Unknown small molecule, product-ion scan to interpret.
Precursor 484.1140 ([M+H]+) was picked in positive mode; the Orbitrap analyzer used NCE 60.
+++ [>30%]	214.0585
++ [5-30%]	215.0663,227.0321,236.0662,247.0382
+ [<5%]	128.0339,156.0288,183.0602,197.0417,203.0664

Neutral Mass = 483.1064
Precursor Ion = C24H20F2N3O4S+
Formula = C24H19F2N3O4S
Smiles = O=C1c2c(O)c(=O)ccn2N(C2c3ccccc3SCc3c2ccc(F)c3F)C2COCCN12
Name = Baloxavir
